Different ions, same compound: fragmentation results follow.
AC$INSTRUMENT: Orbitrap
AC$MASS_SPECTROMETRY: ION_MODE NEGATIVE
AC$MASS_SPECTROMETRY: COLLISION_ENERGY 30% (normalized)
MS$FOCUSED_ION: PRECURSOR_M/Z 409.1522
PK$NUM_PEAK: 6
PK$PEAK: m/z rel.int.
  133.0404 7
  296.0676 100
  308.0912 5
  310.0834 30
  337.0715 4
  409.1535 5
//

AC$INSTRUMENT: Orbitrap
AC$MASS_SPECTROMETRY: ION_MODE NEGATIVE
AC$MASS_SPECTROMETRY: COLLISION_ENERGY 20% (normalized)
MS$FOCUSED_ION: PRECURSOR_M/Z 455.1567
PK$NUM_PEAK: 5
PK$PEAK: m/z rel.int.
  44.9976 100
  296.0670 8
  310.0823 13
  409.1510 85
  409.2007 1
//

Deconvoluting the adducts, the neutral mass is 410.1595 from 409.1522 as [M-H]-; 410.1585 from 455.1567 as [M+HCOO]-.
Question: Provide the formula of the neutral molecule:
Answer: C21H22N4O5
Question: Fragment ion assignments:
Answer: from the [M+HCOO]- precursor, 409.1510 C21H21N4O5-; 310.0823 C16H12N3O4-; 296.0670 C15H10N3O4-; 44.9976 CHO2-
Question: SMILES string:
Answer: CC(C)(C)NC(=O)Cn1c(=O)n(Cc2ccc3c(c2)OCO3)c(=O)c2ncccc21
